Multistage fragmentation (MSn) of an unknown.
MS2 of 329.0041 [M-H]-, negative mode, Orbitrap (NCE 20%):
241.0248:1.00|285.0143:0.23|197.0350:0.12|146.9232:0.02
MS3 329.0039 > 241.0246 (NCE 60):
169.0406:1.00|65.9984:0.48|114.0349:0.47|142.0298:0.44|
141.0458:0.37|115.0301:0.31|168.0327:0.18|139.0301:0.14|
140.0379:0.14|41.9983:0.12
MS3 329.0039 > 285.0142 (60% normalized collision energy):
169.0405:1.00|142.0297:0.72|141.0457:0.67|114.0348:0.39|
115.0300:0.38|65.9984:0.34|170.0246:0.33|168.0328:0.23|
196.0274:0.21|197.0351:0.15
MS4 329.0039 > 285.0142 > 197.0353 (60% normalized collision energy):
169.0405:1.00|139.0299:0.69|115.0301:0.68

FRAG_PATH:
C14H5N2O8- -(C2O4)-> C12H5N2O4-
C14H5N2O8- -(CO2)-> C13H5N2O6- -(C2O4)-> C11H5N2O2-
formula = C14H6N2O8
np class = Alkaloids > Nicotinic acid alkaloids > Pyridine alkaloids
smiles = O=C(O)c1cc(C(=O)O)c2c(n1)C(=O)C(=O)c1cc(C(=O)O)[nH]c1-2
name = pyrroloquinoline quinone
reported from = Theonella swinhoei
